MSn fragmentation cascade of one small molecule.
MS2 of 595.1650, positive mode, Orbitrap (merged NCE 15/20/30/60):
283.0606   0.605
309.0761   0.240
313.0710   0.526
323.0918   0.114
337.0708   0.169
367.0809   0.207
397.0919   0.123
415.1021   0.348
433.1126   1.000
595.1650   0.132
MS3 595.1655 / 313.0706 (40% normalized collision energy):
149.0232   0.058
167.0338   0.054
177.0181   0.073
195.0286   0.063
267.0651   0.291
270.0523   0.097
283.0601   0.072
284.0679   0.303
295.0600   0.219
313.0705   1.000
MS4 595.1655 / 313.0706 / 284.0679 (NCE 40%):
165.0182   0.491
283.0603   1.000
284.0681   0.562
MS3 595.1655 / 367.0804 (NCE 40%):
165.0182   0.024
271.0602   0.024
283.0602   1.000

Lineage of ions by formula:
C27H31O15+, minus C10H18O9 gives C17H13O6+, minus CHO gives C16H12O5+
C27H31O15+, minus C7H16O8 gives C20H15O7+
1. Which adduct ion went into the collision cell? [M+H]+
2. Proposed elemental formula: C27H30O15
3. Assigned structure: O=c1cc(-c2ccc(O)cc2)oc2cc(O)c(C3OC(CO)C(O)C(O)C3OC3OC(CO)C(O)C(O)C3O)c(O)c12
4. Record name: Meloside A
5. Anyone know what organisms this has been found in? Cucumis sativus, Cucumis melo
